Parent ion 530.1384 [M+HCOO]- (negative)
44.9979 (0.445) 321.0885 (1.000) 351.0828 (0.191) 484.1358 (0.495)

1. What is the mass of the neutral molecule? 485.1409
2. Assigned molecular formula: C27H23N3O4S
3. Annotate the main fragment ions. 484.1358 C27H22N3O4S-
4. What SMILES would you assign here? COc1cccc(Cn2c(SCC(=O)NCc3ccccc3)nc3c(oc4ccccc43)c2=O)c1
5. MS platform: Orbitrap ID-X
6. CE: NCE 15
